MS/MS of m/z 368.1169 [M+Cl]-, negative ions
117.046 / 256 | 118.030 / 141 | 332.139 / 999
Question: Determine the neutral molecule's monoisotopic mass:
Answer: 333.1477
Question: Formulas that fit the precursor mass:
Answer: C20H19N3O2 (-0.7 ppm), C12H21ClFN7O (-1.5 ppm), C15H20ClN7 (+1.9 ppm), C11H25ClFN3O5 (+2.5 ppm), C17H20FN3O3 (-4.1 ppm); 23 CHNOPSFCl formulas within 5 ppm
Question: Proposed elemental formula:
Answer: C20H19N3O2
Question: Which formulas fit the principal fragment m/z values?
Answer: 332.139 C20H18N3O2-; 118.030 C7H4NO-; 117.046 C7H5N2-
Question: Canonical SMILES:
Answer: CCOc1ccccc1C=NNC(=O)c1cc2ccccc2nc1C
Question: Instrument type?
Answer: Orbitrap ID-X
Question: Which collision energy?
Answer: stepped or merged NCE 15/20/60
